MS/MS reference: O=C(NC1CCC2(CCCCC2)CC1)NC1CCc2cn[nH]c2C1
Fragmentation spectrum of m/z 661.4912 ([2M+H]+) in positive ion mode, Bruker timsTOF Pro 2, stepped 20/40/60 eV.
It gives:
minor:
95.0867 / 138.1030 / 164.0830 / 181.1093
intermediate:
121.0770 / 151.1487 / 661.4926
dominant:
168.1758 / 331.2506
